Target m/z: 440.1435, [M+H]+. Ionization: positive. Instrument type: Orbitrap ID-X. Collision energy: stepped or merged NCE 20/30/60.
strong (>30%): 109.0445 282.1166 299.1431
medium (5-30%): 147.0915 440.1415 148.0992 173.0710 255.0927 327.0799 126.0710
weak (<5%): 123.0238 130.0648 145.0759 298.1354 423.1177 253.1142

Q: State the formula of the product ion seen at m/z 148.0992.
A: C9H12N2+
Q: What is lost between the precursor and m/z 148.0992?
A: C14H11FNO3S
Q: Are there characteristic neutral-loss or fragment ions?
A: 109.0445 = fluorobenzyl
Q: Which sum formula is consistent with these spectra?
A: C23H22FN3O3S
Q: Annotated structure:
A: O=C(NCc1ccc(F)cc1)Nc1ccc2c(c1)N(S(=O)(=O)c1ccccc1)CCC2
